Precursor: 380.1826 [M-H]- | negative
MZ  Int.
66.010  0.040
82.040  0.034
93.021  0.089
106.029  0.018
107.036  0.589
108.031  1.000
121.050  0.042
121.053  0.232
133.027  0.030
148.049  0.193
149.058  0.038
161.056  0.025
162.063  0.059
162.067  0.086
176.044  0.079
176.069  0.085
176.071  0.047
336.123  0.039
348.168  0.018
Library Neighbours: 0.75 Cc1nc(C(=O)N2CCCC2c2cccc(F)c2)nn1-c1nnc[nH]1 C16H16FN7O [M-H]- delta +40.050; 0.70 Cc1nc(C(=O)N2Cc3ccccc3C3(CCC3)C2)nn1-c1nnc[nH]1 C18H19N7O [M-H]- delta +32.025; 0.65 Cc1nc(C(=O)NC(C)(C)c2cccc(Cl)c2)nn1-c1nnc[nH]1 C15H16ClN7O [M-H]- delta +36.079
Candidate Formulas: C19H23N7O2 (-3.8 ppm), C14H31N5O3S2 (+8.0 ppm), C10H27F3N7O3P (+8.8 ppm); 59 CHNOPSFCl formulas within 10 ppm
Formula: C19H23N7O2
Smiles: C1CCCC1(CNC(=O)c1nc(C)n(-c2nnc[nH]2)n1)c1ccccc1OC
Instrument: Bruker timsTOF Pro 2
Collision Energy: 60 eV
Ccs: 195.6
